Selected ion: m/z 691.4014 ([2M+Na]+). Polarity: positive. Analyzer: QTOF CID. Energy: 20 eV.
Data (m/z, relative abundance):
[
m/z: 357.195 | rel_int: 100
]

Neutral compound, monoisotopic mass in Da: 334.2057
Formula: C19H27FN2O2
Main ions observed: 357.195 C19H27FN2NaO2+
